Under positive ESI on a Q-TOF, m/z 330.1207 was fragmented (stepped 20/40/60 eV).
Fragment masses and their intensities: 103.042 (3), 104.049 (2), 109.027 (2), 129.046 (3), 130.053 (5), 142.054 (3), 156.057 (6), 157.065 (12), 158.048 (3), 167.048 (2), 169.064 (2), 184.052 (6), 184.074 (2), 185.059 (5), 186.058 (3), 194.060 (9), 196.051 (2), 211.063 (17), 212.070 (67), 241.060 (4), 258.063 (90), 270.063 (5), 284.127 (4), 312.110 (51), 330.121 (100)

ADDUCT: [M+H]+
FORMULA: C15H15N5O4
SMILES: [N+](=O)([O-])c1ccc(-n2ncc3c(=O)n(CC(O)CC)cnc32)cc1
